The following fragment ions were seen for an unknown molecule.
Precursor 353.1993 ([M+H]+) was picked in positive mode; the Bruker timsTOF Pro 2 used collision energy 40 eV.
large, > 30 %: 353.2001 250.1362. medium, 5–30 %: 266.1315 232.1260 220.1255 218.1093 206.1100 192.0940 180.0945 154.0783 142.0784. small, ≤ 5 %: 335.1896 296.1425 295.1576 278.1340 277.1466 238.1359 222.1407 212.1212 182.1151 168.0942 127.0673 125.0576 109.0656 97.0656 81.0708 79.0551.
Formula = C17H25FN4O3
Smiles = CCc1ncnc(N2CC3COCCC3(C(=O)NCCCO)C2)c1F
